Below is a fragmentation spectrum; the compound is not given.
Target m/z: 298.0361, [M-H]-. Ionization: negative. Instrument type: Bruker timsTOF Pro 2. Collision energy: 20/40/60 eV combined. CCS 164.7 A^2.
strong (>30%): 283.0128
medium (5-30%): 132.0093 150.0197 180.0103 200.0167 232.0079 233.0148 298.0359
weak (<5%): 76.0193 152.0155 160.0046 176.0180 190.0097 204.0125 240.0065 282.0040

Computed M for [M-H]-: 298.0361 + 1.0073 = 299.0434
Mass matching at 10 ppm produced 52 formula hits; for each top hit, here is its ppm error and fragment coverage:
C13H11F2NO3S +2.0 ppm, 100%
C8H6F5N5O2 -2.6 ppm, 100%
C8H12ClF2N5OS +4.9 ppm, 100%
Fragments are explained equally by C13H11F2NO3S and C8H6F5N5O2; identified formula C13H11F2NO3S (+2.0 ppm, RDBE 8).
Top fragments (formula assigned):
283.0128 C12H7F2NO3S-, loss of a methyl radical (CH3)
233.0148 C11H7NO3S-, loss of C2H3F2
232.0079 C11H6NO3S-, loss of C2H4F2
204.0125 C10H6NO2S-, loss of C3H4F2O
200.0167 C8H4F2NO3-, loss of C5H6S
180.0103 C8H3FNO3-, loss of C5H7FS
152.0155 C7H3FNO2-, loss of C6H7FOS
With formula C13H11F2NO3S, the structure that explains the spectrum is COc1ccc(NC(=O)c2ccsc2)cc1OC(F)F.
